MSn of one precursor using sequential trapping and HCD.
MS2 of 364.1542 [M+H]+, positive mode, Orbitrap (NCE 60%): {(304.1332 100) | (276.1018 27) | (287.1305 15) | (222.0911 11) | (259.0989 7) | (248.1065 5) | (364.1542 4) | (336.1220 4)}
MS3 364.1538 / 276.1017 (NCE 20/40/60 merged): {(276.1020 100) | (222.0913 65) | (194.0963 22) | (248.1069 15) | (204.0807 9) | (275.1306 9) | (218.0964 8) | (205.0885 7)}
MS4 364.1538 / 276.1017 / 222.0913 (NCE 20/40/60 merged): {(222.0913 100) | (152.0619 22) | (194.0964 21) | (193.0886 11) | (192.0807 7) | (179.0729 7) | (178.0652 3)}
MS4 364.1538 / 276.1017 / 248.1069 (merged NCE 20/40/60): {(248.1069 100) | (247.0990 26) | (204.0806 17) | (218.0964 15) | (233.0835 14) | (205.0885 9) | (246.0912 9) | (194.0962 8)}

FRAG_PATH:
C22H22NO4+, minus C4H8O2 gives C18H14NO2+, minus C3H2O gives C15H12NO+
C22H22NO4+, minus C4H8O2 gives C18H14NO2+, minus CO gives C17H14NO+
Give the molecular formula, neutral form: C22H21NO4. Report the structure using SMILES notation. COC(=O)C(O)c1c(C)nc2ccccc2c1-c1ccc2c(c1)CCCO2.
